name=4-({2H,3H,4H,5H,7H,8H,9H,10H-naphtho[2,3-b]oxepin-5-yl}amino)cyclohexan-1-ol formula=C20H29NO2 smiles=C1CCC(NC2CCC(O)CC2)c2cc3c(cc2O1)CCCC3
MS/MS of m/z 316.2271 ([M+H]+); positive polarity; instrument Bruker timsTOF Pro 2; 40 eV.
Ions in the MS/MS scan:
201.128   1.000
159.081   0.278
145.102   0.132
173.096   0.107
173.133   0.087
131.086   0.079
145.066   0.035
183.117   0.028
131.050   0.021
CCS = 182.9
